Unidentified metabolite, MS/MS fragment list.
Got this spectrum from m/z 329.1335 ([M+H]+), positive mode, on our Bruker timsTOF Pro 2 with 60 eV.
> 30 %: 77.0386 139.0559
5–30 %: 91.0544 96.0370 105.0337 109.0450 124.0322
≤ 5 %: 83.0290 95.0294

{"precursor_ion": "C15H22FN2O3S+", "diagnostic_ions": "109.0450 = fluorobenzyl, 91.0544 = benzyl/tropylium, 77.0386 = phenyl", "formula": "C15H21FN2O3S", "smiles": "COc1ccc(CN2CCC(S(=O)(=O)NC3CC3)C2)cc1F"}
